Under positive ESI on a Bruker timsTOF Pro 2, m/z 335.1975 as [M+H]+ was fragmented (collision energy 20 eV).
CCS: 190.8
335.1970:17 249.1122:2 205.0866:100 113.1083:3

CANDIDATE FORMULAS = C18H26N2O4 (+2.9 ppm), C13H27ClN6O2 (+5.5 ppm), C17H29F2O2P (+8.7 ppm); 28 CHNOPSFCl formulas within 10 ppm
FORMULA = C18H26N2O4
FRAGMENTS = 205.0866 C12H13O3+
SMILES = C=CCc1cc(C(=O)N2CCN(CCO)CC2)cc(OC)c1OC
